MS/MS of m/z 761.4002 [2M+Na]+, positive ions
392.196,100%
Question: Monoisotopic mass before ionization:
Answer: 369.2052
Question: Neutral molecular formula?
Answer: C21H27N3O3
Question: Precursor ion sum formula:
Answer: C42H54N6NaO6+
Question: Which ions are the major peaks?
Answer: 392.196 C21H27N3NaO3+
Question: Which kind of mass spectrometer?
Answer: Bruker timsTOF Pro 2
Question: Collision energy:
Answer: 40 eV
Question: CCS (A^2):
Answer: 282.9
